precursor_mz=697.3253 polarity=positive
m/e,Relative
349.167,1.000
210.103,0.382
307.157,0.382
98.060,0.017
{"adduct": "[2M+H]+", "neutral_mass": "348.1586", "formula": "C20H20N4O2", "precursor_ion": "C40H41N8O4+", "fragments": "349.167 C20H21N4O2+; 307.157 C18H19N4O+; 210.103 C13H12N3+", "groups": "amide; benzene ring; pyrrolidine; imidazole", "smiles": "CC(=O)N1CCC(C(=O)Nc2cccc(-c3nc4ccccc4[nH]3)c2)C1", "instrument": "Bruker timsTOF Pro 2", "collision_energy": "60 eV", "ccs": "246.8"}
